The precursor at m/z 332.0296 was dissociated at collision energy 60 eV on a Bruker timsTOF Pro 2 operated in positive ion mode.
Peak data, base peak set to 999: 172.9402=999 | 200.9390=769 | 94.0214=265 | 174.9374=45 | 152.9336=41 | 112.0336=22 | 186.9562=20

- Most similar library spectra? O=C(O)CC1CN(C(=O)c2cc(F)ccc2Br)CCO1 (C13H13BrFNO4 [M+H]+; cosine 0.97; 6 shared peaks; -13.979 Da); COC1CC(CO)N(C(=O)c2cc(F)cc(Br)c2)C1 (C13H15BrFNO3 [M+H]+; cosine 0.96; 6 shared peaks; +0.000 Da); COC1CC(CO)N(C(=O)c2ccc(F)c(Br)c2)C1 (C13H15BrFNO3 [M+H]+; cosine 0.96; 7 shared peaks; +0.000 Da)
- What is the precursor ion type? [M+H]+
- Anyone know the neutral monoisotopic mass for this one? 331.0219
- Determine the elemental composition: C13H15BrFNO3
- Enter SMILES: COC1CC(CO)N(C(=O)c2ccc(F)cc2Br)C1
